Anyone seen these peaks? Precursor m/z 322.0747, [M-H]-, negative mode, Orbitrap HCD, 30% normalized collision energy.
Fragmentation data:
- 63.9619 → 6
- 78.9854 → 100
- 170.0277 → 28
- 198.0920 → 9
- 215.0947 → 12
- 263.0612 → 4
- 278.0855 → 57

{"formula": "C15H17NO5S", "smiles": "CS(=O)(=O)c1cc(NC(=O)CC2C=CCC2)cc(C(=O)O)c1"}
